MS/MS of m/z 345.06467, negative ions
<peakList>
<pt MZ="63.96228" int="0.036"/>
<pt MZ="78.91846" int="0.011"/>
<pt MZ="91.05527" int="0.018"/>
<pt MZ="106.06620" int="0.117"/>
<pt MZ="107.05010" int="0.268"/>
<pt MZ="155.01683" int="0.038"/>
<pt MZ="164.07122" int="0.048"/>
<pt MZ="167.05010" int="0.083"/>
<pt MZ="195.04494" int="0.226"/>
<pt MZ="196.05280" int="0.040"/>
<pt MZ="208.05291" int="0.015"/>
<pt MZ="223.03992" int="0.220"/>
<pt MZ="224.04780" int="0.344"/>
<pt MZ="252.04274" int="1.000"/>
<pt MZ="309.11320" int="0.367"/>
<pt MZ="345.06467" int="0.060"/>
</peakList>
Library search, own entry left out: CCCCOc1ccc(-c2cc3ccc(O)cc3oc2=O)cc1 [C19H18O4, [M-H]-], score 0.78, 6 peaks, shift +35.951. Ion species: [M-H]-. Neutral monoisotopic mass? 346.0720. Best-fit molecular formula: C17H15ClN2O4. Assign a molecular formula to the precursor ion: C17H14ClN2O4-. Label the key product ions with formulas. 164.07122 C9H10NO2-; 107.05010 C7H7O-; 106.06620 C7H8N-. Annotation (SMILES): Cc1ccc(OCC(=O)NN=Cc2cc3c(cc2Cl)OCO3)cc1. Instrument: Orbitrap ID-X, MSn scans merged into one pseudo-MS2. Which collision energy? merged NCE 20/30/40/60.
